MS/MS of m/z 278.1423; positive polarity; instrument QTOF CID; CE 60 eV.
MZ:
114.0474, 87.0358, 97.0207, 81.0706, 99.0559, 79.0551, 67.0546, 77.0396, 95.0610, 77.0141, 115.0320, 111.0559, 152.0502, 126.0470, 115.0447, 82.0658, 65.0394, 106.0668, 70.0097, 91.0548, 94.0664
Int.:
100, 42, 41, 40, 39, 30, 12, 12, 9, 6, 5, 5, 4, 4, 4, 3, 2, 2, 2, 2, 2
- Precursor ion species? [M+H]+
- Neutral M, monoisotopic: 277.1339
- what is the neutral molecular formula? C13H16FN5O
- Product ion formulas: 126.0470 C5H5FN3+, 114.0474 C4H5FN3+, 111.0559 C5H7N2O+, 99.0559 C4H7N2O+, 97.0207 C4H2FN2+, 82.0658 C5H8N+, 81.0706 C6H9+, 67.0546 C5H7+
- Degree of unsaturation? 8
- What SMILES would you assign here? Cc1nnc(CC2CCC(Nc3ncc(F)cn3)C2)o1
